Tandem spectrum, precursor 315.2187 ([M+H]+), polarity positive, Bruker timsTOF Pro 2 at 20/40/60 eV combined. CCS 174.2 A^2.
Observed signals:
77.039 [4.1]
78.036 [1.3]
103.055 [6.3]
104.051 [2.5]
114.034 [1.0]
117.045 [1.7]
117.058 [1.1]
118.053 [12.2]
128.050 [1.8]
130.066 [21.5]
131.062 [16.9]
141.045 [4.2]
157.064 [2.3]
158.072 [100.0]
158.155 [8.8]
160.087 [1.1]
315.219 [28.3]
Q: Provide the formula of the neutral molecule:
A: C18H26N4O
Q: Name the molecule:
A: {[(2S,3R)-2-tert-butyloxolan-3-yl]methyl}({[3-(pyridin-3-yl)-1H-pyrazol-4-yl]methyl})amine
Q: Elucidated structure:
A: C1COC(C(C)(C)C)C1CNCc1c[nH]nc1-c1cccnc1
